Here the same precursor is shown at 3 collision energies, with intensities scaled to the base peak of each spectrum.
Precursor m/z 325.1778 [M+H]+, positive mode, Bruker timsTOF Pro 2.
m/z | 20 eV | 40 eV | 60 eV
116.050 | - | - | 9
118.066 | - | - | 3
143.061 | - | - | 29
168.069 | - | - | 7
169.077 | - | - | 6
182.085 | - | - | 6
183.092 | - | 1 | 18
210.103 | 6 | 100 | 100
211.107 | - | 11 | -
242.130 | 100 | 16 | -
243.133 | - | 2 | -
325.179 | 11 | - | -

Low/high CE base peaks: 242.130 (C14H16N3O+) / 210.103 (C13H12N3+).
Fragments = 242.130 C14H16N3O+; 210.103 C13H12N3+; 183.092 C12H11N2+; 143.061 C9H7N2+
Formula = C17H20N6O
Smiles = COC1CC(c2nncn2C)N(c2nc(C)c3ccccc3n2)C1
Name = 2-[(2S,4R)-4-methoxy-2-(4-methyl-4H-1,2,4-triazol-3-yl)pyrrolidin-1-yl]-4-methylquinazoline
